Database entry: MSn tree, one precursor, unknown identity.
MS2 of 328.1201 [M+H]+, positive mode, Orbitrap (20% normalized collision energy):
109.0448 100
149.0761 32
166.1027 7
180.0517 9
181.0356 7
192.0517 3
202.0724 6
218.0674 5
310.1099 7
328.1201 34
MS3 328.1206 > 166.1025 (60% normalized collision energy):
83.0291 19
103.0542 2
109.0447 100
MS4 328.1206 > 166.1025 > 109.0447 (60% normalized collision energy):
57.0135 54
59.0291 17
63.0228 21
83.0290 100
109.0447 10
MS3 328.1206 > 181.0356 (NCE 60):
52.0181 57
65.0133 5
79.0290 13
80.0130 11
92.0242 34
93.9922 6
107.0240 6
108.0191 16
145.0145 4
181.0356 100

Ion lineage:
C16H15FN5O2+ -(C6H2N4O2)-> C10H13FN+ -(C3H7N)-> C7H6F+
1. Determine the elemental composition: C16H14FN5O2
2. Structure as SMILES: O=c1[nH]cnc2n[nH]c(C(=O)N(Cc3ccccc3F)C3CC3)c12
